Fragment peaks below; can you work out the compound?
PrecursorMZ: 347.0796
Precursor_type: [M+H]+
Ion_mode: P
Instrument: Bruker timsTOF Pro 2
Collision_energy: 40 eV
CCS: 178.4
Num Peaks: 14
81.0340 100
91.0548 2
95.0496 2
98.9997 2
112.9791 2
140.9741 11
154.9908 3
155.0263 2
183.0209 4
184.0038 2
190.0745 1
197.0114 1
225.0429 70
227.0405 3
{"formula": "C17H15ClN2O4", "name": "3-(9-chloro-3,4-dihydro-2H-1,5-benzodioxepin-7-yl)-5-[2-(furan-2-yl)ethyl]-1,2,4-oxadiazole", "smiles": "Clc1cc(-c2noc(CCc3ccco3)n2)cc2c1OCCCO2"}
